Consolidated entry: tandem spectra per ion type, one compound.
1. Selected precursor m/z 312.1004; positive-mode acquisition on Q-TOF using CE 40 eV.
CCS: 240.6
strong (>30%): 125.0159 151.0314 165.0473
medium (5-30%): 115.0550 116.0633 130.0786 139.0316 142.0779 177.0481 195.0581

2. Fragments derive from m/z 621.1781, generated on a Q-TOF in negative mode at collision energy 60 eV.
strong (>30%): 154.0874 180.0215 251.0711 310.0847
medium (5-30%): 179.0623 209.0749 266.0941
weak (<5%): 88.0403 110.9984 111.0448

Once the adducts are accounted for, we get 311.0931 from 312.1004 as [M+H]+, 311.0927 from 621.1781 as [2M-H]-.
FORMULA: C15H18ClNO4
FRAGMENTS: from the [M+H]+ precursor, 165.0473 C10H10Cl+, 151.0314 C9H8Cl+, 139.0316 C8H8Cl+, 130.0786 C10H10+, 125.0159 C7H6Cl+
SMILES: CN(CC(=O)O)C(=O)C1(c2ccccc2Cl)CCOCC1
